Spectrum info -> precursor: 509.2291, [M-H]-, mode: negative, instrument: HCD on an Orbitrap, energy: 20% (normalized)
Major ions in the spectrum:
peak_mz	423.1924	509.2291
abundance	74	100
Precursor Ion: C29H29N6O3-
Formula: C29H30N6O3
Rdbe: 18
Groups: carboxylic acid, tertiary amine, aniline nitrogen, benzene ring, piperazine, imidazole
Smiles: CN1CCN(c2ccc3nc(-c4ccc5nc(-c6cccc(OCCCC(=O)O)c6)[nH]c5c4)[nH]c3c2)CC1
